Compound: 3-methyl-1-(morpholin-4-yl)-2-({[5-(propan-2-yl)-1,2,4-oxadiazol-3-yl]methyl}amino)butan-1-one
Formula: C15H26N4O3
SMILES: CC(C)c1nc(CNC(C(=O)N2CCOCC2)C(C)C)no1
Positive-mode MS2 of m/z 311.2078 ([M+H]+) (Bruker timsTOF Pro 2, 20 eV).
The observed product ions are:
mz,intensity
84.0809,9
100.0758,20
109.0764,2
126.1030,8
196.1454,100
199.1446,8
311.2088,17
Ion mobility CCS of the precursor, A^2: 177.1
